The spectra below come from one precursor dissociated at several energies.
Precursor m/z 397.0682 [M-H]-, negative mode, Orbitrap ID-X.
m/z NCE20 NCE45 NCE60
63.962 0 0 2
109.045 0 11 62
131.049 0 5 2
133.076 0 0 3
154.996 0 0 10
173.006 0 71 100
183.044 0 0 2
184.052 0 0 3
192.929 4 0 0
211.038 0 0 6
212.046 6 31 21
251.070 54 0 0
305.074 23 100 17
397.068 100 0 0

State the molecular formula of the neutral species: C17H19FN2O4S2. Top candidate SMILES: Cc1ccc(N2CCCS2(=O)=O)cc1NS(=O)(=O)c1ccc(F)cc1C.
